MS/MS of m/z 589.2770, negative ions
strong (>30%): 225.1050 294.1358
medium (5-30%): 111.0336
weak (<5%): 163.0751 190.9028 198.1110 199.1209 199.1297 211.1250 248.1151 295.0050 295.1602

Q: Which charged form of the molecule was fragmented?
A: [2M-H]-
Q: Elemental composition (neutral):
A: C16H17N5O
Q: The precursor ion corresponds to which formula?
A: C32H33N10O2-
Q: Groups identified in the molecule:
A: amide, benzene ring, indole, piperidine
Q: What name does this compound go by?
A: 2-[1-(1H-1,2,3-triazole-4-carbonyl)piperidin-2-yl]-1H-indole
Q: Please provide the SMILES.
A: O=C(c1c[nH]nn1)N1CCCCC1c1cc2ccccc2[nH]1
Q: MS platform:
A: Bruker timsTOF Pro 2
Q: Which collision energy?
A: 60 eV
Q: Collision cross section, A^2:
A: 241.4
